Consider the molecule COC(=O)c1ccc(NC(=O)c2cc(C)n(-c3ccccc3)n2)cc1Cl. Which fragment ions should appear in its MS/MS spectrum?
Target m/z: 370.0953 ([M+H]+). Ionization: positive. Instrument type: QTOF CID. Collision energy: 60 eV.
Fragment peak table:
# S over 30%
142.0531; 185.0716; 116.0499
# M 5 to 30%
130.0655; 89.0390; 156.0684; 103.0546; 155.0609; 115.0419; 157.0759
Ion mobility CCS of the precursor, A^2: 195.3
